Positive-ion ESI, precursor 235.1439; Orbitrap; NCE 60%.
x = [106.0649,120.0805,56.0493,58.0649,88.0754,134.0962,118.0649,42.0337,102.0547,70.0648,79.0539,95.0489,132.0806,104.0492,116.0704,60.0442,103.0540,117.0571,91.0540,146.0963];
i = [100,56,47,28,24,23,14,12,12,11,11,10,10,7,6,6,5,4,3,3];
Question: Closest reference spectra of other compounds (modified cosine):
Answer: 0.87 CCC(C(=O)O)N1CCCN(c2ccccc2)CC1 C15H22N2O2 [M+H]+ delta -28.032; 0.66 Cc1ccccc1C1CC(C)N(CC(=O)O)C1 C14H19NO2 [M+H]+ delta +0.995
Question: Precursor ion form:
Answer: [M+H]+
Question: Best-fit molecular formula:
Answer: C13H18N2O2
Question: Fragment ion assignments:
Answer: 120.0805 C8H10N+, 106.0649 C7H8N+, 56.0493 C3H6N+
Question: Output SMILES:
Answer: N1(CC(=O)O)CCCN(c2ccccc2)CC1
